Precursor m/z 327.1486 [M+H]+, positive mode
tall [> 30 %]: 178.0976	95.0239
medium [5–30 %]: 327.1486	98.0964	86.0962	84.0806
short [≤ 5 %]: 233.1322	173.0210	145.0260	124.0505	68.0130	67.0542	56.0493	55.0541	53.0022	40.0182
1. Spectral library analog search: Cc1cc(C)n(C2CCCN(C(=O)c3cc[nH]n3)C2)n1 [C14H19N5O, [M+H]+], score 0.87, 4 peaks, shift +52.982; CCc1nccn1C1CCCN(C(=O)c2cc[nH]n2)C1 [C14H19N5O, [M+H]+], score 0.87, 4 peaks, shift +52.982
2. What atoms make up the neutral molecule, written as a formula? C14H22N4O3S
3. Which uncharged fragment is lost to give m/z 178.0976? C5H11NO2S
4. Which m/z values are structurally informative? 84.0806 = tetrahydropyridinium (piperidine type)
5. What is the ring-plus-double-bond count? 6
6. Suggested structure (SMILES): O=C(c1cn[nH]c1)N1CCC(S(=O)(=O)N2CCCCC2)CC1
7. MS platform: Orbitrap ID-X, MSn scans merged into one pseudo-MS2
8. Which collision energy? merged NCE 20/30/40/60
